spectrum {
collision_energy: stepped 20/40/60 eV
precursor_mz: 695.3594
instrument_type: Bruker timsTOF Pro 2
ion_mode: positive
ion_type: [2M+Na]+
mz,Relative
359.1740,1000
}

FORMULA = C21H24N2O2
FRAGMENTS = 359.1740 C21H24N2NaO2+
